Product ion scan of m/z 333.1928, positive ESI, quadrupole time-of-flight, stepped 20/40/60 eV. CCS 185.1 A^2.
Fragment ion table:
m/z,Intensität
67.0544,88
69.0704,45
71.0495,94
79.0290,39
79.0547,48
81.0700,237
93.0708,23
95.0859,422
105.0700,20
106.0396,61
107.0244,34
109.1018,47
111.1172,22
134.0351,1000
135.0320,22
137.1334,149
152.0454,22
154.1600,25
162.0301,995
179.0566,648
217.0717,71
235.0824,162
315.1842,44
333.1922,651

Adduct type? [M+H]+
Predicted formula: C17H24N4O3
Can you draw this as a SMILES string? CCC(CC)C1CC(NC(=O)c2ccc3[nH]c(=O)[nH]c3n2)CCO1
Chemical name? 2-oxo-N-[2-(pentan-3-yl)oxan-4-yl]-1H,2H,3H-imidazo[4,5-b]pyridine-5-carboxamide
